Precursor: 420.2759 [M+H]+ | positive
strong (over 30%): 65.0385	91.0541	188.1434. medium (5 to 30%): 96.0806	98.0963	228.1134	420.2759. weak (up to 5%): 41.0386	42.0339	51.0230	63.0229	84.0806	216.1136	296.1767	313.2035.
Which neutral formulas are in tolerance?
C25H33N5O (+0.3 ppm), C25H41NS2 (+1.4 ppm), C14H36ClF2N9O (-3.1 ppm), C14H35F2N7O5 (+4.4 ppm), C17H37F4N5S (-4.7 ppm); 19 CHNOPSFCl formulas within 5 ppm
Give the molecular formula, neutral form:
C25H33N5O
Any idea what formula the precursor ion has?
C25H34N5O+
Chemotaxonomic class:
Piperidines / Benzylpiperidines
Compound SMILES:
CC1CN(CC2CCN(Cc3ccccc3)CC2)C(=O)N(c2cccc(C(=N)N)c2)C1
Which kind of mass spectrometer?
Orbitrap ID-X, MSn scans merged into one pseudo-MS2
Energy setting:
NCE 20/40/45/60 merged
